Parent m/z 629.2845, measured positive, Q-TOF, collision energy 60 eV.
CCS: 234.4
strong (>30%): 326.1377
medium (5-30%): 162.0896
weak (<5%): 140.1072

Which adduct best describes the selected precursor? [2M+Na]+. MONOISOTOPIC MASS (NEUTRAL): 303.1471. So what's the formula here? C17H21NO4. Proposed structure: O=C(O)CCC1CCCCN1C(=O)C1COc2ccccc21. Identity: 3-[1-(2,3-dihydro-1-benzofuran-3-carbonyl)piperidin-2-yl]propanoic acid.
